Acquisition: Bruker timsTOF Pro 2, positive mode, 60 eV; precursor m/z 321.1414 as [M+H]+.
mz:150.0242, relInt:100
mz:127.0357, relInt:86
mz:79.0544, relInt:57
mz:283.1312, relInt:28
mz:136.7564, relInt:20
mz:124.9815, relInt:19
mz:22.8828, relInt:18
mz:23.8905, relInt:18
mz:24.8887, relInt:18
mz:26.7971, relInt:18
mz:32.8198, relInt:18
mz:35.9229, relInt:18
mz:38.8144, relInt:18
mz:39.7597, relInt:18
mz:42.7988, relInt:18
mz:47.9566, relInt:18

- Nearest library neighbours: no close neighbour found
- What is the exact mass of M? 320.1336
- Which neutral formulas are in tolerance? C18H22FO2P (-0.1 ppm), C17H18F2N2O2 (+1.5 ppm), C15H23F2O3P (-3.6 ppm), C11H20F4N2O4 (-5.6 ppm), C11H21ClN6O3 (-7.0 ppm); 47 CHNOPSFCl formulas within 10 ppm
- Formula: C17H18F2N2O2
- For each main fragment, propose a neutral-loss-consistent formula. 127.0357 C7H5F2+; 79.0544 C6H7+
- Assign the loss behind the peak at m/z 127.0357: C10H14N2O2
- Predicted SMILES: Cc1ocnc1C(=O)NC1(c2ccc(F)cc2F)CCCCC1
